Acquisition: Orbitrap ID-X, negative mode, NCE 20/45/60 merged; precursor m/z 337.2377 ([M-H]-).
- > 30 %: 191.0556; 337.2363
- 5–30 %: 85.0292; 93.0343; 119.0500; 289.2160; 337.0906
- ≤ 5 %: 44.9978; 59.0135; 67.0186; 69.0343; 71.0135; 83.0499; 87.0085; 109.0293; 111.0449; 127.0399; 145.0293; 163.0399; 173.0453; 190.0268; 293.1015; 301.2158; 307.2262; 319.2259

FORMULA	C20H34O4
CLASS	Prenol lipids / Diterpenoids
SMILES	CC(CCC1(C)C(C)CCC2(CO)C(CO)=CCCC21)CC(=O)O
REPORTED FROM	Olearia teretifolia
